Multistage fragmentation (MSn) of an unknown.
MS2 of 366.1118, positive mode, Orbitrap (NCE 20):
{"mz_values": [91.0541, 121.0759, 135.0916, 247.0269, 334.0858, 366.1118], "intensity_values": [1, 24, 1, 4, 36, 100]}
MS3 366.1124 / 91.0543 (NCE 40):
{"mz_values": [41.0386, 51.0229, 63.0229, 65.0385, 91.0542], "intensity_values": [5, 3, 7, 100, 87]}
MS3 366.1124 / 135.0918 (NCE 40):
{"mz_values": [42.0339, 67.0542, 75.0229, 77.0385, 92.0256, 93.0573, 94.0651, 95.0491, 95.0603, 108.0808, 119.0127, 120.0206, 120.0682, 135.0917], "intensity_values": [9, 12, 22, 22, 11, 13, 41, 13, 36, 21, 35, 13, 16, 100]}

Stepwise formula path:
C16H20N3O5S+, minus C9H13N3O5S gives C7H7+
- Fragmented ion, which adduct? [M+H]+
- Which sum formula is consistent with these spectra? C16H19N3O5S
- Candidate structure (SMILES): COC(=O)c1ccc(OC)c(S(=O)(=O)NC2CCn3nccc3C2)c1
